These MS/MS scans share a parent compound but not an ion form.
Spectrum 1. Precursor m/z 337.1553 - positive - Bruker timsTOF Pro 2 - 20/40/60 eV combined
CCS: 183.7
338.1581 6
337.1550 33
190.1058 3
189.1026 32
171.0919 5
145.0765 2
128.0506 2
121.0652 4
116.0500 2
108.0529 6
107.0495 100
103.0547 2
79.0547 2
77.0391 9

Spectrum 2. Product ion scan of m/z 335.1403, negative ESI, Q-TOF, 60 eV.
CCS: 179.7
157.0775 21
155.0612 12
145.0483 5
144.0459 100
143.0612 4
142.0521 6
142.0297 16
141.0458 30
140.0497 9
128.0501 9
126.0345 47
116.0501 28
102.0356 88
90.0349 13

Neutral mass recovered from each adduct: 336.1480 from 337.1553 as [M+H]+; 336.1476 from 335.1403 as [M-H]-.
What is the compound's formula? C20H20N2O3
What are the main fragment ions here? from the [M+H]+ precursor, 189.1026 C11H13N2O+, 171.0919 C11H11N2+, 121.0652 C8H9O+, 107.0495 C7H7O+, 77.0391 C6H5+
Structure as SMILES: N#Cc1cccc(C2CN(C(=O)CCc3ccc(O)cc3)CCO2)c1
